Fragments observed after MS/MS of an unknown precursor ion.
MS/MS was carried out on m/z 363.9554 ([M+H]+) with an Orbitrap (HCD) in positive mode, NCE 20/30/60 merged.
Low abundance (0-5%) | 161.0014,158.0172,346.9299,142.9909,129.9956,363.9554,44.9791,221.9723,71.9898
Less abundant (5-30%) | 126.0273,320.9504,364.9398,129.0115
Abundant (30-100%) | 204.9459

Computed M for [M+H]+: 363.9554 - 1.0073 = 362.9481
The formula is C11H8BrF2N3O2S (-2.0 ppm, RDBE 8).
Here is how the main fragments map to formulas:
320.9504 C10H8BrF2N2OS+, loss of isocyanic acid (CHNO)
204.9459 C7H4BrF2+, loss of C4H5N3O2S
129.0115 C4H5N2OS+, loss of C7H4BrF2NO
126.0273 C7H4F2+, loss of C4H5BrN3O2S
Substructure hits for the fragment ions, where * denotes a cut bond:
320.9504 *c1c(OCc2c(F)cc(Br)cc2F)nsc1N
204.9459 *Cc1c(F)cc(Br)cc1F
129.0115 *COc1nsc(N)c1*
126.0273 *Cc1c(F)cc(*)cc1F
This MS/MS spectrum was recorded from NC(=O)c1c(OCc2c(F)cc(Br)cc2F)nsc1N, which has the formula C11H8BrF2N3O2S.
